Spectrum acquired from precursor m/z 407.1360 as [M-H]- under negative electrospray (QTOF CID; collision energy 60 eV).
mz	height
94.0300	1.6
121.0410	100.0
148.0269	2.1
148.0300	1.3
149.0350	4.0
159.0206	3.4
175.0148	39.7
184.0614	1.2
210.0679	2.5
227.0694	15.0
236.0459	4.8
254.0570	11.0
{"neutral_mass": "408.1434", "precursor_ion": "C21H19N4O5-", "fragments": "254.0570 C13H8N3O3-, 236.0459 C13H6N3O2-, 149.0350 C7H5N2O2-, 121.0410 C6H5N2O-", "formula": "C21H20N4O5", "rdbe": "14", "groups": "amide, methoxy, benzene ring, pyridine, furan", "smiles": "COc1cc(NC(=O)C(C)NC(=O)c2ccoc2)ccc1NC(=O)c1cccnc1"}
